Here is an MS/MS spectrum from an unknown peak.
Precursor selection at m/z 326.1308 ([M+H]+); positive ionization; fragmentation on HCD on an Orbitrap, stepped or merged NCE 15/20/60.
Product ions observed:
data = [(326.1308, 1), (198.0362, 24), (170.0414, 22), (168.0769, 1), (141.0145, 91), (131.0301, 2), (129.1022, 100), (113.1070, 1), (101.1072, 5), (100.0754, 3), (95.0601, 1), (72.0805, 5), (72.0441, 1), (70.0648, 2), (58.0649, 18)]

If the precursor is [M+H]+, then M = 326.1308 - 1.0073 = 325.1235 Da.
Formula: C15H17F2N3O3, -0.8 ppm, RDBE 8 (one of 26 candidates at 5 ppm).
Breaking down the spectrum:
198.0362 C9H6F2NO2+, loss of C6H12N2O
170.0414 C8H6F2NO+, loss of C7H12N2O2
141.0145 C7H3F2O+, loss of C8H15N3O2
129.1022 C6H13N2O+, loss of C9H5F2NO2
101.1072 C5H13N2+, loss of C10H5F2NO3
100.0754 C5H10NO+, loss of C10H8F2N2O2
72.0805 C4H10N+, loss of C11H8F2N2O3
58.0649 C3H8N+, loss of C12H10F2N2O3
Suggested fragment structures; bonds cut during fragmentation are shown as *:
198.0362 *C(=O)CNC(=O)c1ccc(F)cc1F
170.0414 *CNC(=O)c1ccc(F)cc1F
141.0145 *C(=O)c1ccc(F)cc1F
129.1022 *N1CC(=O)N(C)C(C)C1
Solution: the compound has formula C15H17F2N3O3 and SMILES c1(F)ccc(C(=O)NCC(=O)N2CC(=O)N(C)C(C)C2)c(F)c1.
